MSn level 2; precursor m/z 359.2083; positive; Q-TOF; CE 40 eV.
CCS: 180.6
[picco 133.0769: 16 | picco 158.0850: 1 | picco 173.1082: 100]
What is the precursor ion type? [M+H]+. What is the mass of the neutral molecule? 358.2005. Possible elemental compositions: C18H34Cl2F2 (+1.3 ppm), C19H26N4O3 (+1.5 ppm), C13H27N8O2P (+4.4 ppm); 45 CHNOPSFCl formulas within 10 ppm. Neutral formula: C19H26N4O3. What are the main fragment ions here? 173.1082 C11H13N2+, 133.0769 C8H9N2+. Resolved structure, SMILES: c1ccc2nc(C(C)(C)NC(=O)C3CC(=O)N(CCOC)C3)n(C)c2c1.
